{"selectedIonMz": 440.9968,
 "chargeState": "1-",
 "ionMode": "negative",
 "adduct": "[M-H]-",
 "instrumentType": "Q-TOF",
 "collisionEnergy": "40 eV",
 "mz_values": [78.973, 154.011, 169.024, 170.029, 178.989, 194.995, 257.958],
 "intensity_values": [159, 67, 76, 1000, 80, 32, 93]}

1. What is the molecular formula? C15H14ClF3N2O4S2
2. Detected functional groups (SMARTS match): sulfonamide; benzene ring; trifluoromethyl; aryl chloride
3. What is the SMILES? NS(=O)(=O)c1ccc(CCNS(=O)(=O)c2ccc(Cl)cc2C(F)(F)F)cc1
4. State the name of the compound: 4-chloro-N-[2-(4-sulfamoylphenyl)ethyl]-2-(trifluoromethyl)benzene-1-sulfonamide
